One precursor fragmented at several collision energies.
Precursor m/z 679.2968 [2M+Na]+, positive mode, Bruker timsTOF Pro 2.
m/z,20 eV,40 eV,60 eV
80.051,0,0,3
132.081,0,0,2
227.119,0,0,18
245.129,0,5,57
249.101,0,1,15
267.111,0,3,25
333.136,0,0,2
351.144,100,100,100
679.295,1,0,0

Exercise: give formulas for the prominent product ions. 267.111 C14H16N2NaO2+, 227.119 C14H15N2O+
Molecular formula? C17H20N4O3
Q: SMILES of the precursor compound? Cc1noc(C2CC(O)CN2CC(=O)N2CCc3ccccc32)n1
